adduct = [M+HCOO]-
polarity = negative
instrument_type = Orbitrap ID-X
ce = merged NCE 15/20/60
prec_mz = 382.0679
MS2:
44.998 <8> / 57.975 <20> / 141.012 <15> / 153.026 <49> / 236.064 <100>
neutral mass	337.0697
formula	C15H13F2N3O2S
smiles	Cc1cc(=O)n2c(n1)SCC2CC(=O)Nc1ccc(F)c(F)c1
